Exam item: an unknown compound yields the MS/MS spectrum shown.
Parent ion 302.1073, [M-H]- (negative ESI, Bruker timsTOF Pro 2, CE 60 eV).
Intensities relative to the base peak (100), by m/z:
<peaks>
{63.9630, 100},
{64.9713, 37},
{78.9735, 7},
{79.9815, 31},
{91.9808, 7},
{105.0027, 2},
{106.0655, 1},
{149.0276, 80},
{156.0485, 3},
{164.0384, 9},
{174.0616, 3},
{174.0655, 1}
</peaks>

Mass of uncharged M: 303.1140. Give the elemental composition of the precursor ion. C13H20NO5S-. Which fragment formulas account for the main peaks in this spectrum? 164.0384 C5H10NO3S-; 149.0276 C5H9O3S-; 79.9815 H2NO2S-; 64.9713 HO2S-; 63.9630 O2S-. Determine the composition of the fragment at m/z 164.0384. C5H10NO3S-. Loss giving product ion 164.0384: C8H10O2. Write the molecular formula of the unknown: C13H21NO5S. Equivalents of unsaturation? 4. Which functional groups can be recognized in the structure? carboxylic acid; methoxy; sulfonamide; pyrrolidine. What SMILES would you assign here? COCC1(S(=O)(=O)N2CCC3(C(=O)O)CCCC23)CC1.
